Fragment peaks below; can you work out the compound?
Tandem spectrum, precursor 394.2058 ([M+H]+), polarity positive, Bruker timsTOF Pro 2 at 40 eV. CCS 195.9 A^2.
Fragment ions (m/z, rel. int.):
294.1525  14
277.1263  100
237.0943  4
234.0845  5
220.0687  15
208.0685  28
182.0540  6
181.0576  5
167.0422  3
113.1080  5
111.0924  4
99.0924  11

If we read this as [M+H]+, the neutral should be 394.2058 - 1.0073 = 393.1985 Da.
Candidates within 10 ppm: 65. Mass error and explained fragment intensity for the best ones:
C20H29FN3O2P +1.0 ppm, 100%
C19H25F2N5O2 +2.3 ppm, 100%
C13H27N7O7 +3.4 ppm, 100%
C15H32N5O3PS +5.5 ppm, 100%
No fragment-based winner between C19H25F2N5O2 and C13H27N7O7; C19H25F2N5O2 is assigned (+2.3 ppm, RDBE 9).
Consistent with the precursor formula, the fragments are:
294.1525 C14H18F2N5+, loss of a Boc group, as isobutene + CO2 (C5H8O2)
277.1263 C14H15F2N4+, loss of C5H11NO2
220.0687 C11H8F2N3+, loss of C8H18N2O2
208.0685 C10H8F2N3+, loss of C9H18N2O2
99.0924 C5H11N2+, loss of C14H15F2N3O2
Putative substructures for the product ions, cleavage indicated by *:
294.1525 *NCC1CN(C)CCN1c1ncnc2cc(F)c(F)cc12
277.1263 *CC1CN(C)CCN1c1ncnc2cc(F)c(F)cc12
208.0685 *CCN(*)c1ncnc2cc(F)c(F)cc12
99.0924 *C1CN(C)CCN1*
The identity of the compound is CN1CCN(c2ncnc3cc(F)c(F)cc23)C(CNC(=O)OC(C)(C)C)C1, formula C19H25F2N5O2.
